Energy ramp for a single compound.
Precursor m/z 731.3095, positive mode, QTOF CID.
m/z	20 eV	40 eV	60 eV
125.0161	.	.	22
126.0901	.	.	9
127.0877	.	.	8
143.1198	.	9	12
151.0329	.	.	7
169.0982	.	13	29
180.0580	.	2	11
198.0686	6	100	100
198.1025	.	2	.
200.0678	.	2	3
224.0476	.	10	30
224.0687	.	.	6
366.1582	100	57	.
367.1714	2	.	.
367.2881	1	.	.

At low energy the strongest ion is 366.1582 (C18H25ClN3O3+), but at high energy 198.0686 (C10H13ClNO+) outgrows it.
- Adduct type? [2M+H]+
- Which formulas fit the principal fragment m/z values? 366.1582 C18H25ClN3O3+; 224.0476 C11H11ClNO2+; 198.0686 C10H13ClNO+; 180.0580 C10H11ClN+; 169.0982 C8H13N2O2+; 143.1198 C7H15N2O+; 125.0161 C7H6Cl+
- Formula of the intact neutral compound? C18H24ClN3O3
- Putative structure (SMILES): CC(=O)N1CCC(NC(=O)N2CCC(O)C2c2ccc(Cl)cc2)CC1
- Title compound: rac-(2R,3R)-N-(1-acetylpiperidin-4-yl)-2-(4-chlorophenyl)-3-hydroxypyrrolidine-1-carboxamide
